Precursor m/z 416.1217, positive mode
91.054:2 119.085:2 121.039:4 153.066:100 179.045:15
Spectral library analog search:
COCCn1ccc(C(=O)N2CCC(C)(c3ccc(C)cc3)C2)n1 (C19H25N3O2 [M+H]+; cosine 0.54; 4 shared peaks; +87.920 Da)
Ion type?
[M+H]+
Neutral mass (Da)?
415.1144
Formula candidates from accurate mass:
C21H16F3N3O3 (+0.1 ppm), C18H21Cl2F2N5 (+0.5 ppm), C16H20ClF2N7S (-3.2 ppm), C20H21ClF3NO3 (-4.3 ppm); 99 CHNOPSFCl formulas within 5 ppm
Neutral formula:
C21H16F3N3O3
Assigned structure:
COc1ccncc1C(=O)NC(=O)Nc1ccc(-c2ccccc2)c(C(F)(F)F)c1
What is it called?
S1P1 Agonist III
Which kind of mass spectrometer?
Orbitrap ID-X
CE:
NCE 30
